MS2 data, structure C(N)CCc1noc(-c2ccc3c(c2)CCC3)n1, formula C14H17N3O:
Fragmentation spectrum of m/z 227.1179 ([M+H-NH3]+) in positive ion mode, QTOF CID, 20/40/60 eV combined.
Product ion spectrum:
High (over 30%): [115.055 [C9H7+] 117.070 [C9H9+] 145.065 227.118 [C14H15N2O+]]
Mid (5 to 30%): [91.055 [C7H7+] 144.082]
Low (up to 5%): [84.046 89.039 [C7H5+] 170.063 199.087 [C12H11N2O+] 225.101]
